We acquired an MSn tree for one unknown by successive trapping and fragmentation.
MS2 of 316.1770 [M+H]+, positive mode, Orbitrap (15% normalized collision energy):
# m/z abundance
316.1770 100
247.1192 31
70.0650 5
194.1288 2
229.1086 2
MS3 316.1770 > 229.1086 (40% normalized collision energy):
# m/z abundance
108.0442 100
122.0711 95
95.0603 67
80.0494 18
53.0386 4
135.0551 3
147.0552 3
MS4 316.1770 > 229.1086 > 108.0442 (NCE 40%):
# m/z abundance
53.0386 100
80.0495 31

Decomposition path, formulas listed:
C16H22N5O2+ -(C4H9NO)-> C12H13N4O+ -(C6H7N3)-> C6H6NO+
{"formula": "C16H21N5O2", "smiles": "Cc1cnn(CC(=O)NCc2ccncc2OC2CCNC2)c1"}
